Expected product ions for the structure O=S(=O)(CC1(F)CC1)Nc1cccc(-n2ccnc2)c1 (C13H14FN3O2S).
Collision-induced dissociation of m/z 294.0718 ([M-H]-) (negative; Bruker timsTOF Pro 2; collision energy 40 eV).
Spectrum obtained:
67.0293 4
107.0609 3
156.0568 37
157.0643 100
158.0720 96
